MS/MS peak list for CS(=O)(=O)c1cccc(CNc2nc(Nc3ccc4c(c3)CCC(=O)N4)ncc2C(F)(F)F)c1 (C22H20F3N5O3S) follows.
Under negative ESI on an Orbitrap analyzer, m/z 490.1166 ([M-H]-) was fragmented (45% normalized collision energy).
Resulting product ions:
186.067 → 82
209.039 → 14
284.037 → 3
350.104 → 7
351.111 → 4
365.127 → 60
366.134 → 7
371.117 → 44
382.130 → 5
397.117 → 5
402.066 → 5
403.106 → 17
430.097 → 19
450.103 → 100 "C22H17FN5O3S-"
470.109 → 3 "C22H18F2N5O3S-"
490.114 → 3 "C22H19F3N5O3S-"
